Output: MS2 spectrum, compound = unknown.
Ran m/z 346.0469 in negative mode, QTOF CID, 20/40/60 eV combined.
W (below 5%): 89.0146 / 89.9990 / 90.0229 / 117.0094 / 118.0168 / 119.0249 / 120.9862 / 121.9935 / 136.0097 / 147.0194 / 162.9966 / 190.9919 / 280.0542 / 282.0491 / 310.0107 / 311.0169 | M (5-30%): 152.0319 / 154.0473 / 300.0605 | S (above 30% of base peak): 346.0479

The [M-H]- assignment implies a neutral mass of 346.0469 + 1.0073 = 347.0542 Da.
Formula: C16H11F2N3O2S, +0.5 ppm, RDBE 12 (one of 110 candidates at 10 ppm).
Going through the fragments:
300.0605 C15H8F2N3O2-, loss of CH2S
280.0542 C15H10N3OS-, loss of CF2O
154.0473 C8H6F2N-, loss of C8H4N2O2S
152.0319 C8H4F2N-, loss of C8H6N2O2S
90.0229 C5H2N2-, loss of C11H8F2NO2S
Bond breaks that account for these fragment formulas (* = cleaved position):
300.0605 *c1[nH]c(=O)c(C(=O)N2CCc3c(F)cc(F)cc32)cc1C#N
154.0473 *N1CCc2c(F)cc(F)cc21
152.0319 *N1CCc2c(F)cc(F)cc21
The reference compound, CSc1[nH]c(=O)c(C(=O)N2CCc3c(F)cc(F)cc32)cc1C#N, has the formula C16H11F2N3O2S.
